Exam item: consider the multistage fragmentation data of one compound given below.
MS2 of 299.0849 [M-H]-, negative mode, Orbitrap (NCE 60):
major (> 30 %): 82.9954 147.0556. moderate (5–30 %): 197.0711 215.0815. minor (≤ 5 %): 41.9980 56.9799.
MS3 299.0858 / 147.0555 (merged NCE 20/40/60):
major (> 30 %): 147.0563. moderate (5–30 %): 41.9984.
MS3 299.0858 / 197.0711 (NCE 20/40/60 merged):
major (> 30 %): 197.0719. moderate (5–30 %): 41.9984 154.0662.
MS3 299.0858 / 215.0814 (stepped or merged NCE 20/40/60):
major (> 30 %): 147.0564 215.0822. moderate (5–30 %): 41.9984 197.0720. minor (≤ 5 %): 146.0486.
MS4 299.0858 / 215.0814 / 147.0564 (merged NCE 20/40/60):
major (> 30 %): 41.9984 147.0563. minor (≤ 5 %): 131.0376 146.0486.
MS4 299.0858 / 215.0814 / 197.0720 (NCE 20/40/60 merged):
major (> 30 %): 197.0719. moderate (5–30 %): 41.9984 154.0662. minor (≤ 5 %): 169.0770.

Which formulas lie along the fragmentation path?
C16H15N2O2S-, minus C8H8OS gives C8H7N2O-
C16H15N2O2S-, minus C4H6OS gives C12H9N2O-
C16H15N2O2S-, minus C4H4S gives C12H11N2O2-, minus C4H4O gives C8H7N2O-
C16H15N2O2S-, minus C4H4S gives C12H11N2O2-, minus H2O gives C12H9N2O-
Which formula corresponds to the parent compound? C16H16N2O2S
Structure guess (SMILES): Cc1c(NC(=O)c2cccs2)cccc1NC(=O)C1CC1
